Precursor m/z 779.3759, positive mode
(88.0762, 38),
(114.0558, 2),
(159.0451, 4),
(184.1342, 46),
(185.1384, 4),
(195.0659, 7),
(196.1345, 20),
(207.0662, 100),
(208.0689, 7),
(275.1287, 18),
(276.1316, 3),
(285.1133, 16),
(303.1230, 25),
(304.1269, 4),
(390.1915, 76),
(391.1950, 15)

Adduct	[2M+H]+
Formula	C21H27NO6
Precursor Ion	C42H55N2O12+
Fragments	390.1915 C21H28NO6+; 303.1230 C17H19O5+; 207.0662 C11H11O4+; 184.1342 C10H18NO2+; 88.0762 C4H10NO+
Smiles	COc1c(C)c2c(c(O)c1CC=C(C)CCC(=O)N1CC(C)(O)C1)C(=O)OC2
Instrument	Bruker timsTOF Pro 2
Collision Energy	60 eV
Ccs	259.6
